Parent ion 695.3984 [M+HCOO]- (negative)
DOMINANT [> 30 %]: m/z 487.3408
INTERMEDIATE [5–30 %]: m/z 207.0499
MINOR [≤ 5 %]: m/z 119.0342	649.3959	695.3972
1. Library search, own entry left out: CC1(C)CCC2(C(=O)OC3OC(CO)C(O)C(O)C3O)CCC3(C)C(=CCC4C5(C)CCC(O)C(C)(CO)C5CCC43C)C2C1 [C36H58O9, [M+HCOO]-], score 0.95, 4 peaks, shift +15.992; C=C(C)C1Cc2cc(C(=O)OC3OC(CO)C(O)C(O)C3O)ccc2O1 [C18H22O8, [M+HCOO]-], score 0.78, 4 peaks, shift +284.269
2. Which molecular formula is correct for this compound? C36H58O10
3. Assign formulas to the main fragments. 487.3408 C30H47O5-, 207.0499 C7H11O7-
4. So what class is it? Lipids and lipid-like molecules > Prenol lipids > Terpene glycosides
5. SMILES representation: CC1CCC2(C(=O)OC3OC(CO)C(O)C(O)C3O)CCC3(C)C(=CCC4C5(C)CC(O)C(O)C(C)(C)C5CCC43C)C2C1(C)O
6. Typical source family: Rosaceae
7. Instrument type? Orbitrap ID-X
8. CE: NCE 20%
